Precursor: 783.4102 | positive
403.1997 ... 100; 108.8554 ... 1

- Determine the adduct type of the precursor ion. [2M+Na]+
- Which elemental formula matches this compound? C23H28N2O3
- Which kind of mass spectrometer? Bruker timsTOF Pro 2
- Energy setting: 40 eV
- Collision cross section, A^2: 276.0
